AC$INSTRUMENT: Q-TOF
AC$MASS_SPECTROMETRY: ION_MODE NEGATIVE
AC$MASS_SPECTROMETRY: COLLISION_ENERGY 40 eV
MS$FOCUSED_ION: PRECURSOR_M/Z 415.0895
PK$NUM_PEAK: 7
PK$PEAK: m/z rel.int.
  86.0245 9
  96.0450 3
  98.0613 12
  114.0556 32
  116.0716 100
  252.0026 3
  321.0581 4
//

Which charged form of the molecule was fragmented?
[M+HCOO]-
Give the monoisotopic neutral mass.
370.0892
Precursor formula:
C17H24BrN2O5-
What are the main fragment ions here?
321.0581 C15H18BrN2O-; 116.0716 C5H10NO2-; 114.0556 C5H8NO2-; 98.0613 C5H8NO-; 86.0245 C3H4NO2-
Label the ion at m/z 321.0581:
C15H18BrN2O-
Which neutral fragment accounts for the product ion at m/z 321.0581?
C2H6O4
What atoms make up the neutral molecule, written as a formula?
C16H23BrN2O3
Rings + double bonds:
6
Functional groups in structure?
alcohol; urea; benzene ring; pyrrolidine; aryl bromide
Elucidated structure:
CC(CCc1ccc(Br)cc1)NC(=O)N1CC(O)CC1CO
Name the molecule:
(2S,4S)-N-[4-(4-bromophenyl)butan-2-yl]-4-hydroxy-2-(hydroxymethyl)pyrrolidine-1-carboxamide
